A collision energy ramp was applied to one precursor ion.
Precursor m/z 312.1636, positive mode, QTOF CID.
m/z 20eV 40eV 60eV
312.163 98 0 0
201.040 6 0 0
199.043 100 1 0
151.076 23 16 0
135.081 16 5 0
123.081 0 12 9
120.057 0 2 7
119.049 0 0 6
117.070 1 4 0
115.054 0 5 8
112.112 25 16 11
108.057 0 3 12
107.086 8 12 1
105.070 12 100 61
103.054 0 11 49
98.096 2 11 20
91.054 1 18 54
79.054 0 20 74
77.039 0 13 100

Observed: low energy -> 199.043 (C9H11O3S+) base peak; high energy -> 77.039 (C6H5+) base peak.
ADDUCT: [M+H]+
FRAGMENTS: 199.043 C9H11O3S+, 135.081 C9H11O+, 123.081 C8H11O+, 112.112 C7H14N+, 107.086 C8H11+, 105.070 C8H9+, 103.054 C8H7+, 98.096 C6H12N+
FORMULA: C16H25NO3S
SMILES: COc1cc(C)cc(C)c1S(=O)(=O)N1CC(C)CC(C)C1
